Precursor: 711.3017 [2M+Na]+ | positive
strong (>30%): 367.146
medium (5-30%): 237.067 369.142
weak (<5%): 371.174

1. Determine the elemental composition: C19H24N2O2S
2. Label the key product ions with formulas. 237.067 C9H14N2NaO2S+
3. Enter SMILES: Cc1ccc(S(=O)(=O)NC2(c3ccccc3)CCC2)cc1N(C)C
4. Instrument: Bruker timsTOF Pro 2
5. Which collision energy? 40 eV
6. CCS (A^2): 266.0
